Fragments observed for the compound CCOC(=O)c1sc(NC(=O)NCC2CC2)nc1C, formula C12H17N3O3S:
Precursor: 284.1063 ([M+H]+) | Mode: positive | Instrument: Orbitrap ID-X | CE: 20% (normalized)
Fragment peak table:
high, 30-100%: [187.054 [C7H11N2O2S+]]
mid, 5-30%: [159.022 [C5H7N2O2S+], 213.033 [C8H9N2O3S+], 284.107 [C12H18N3O3S+]]
low, 0-5%: [72.081 [C4H10N+]]
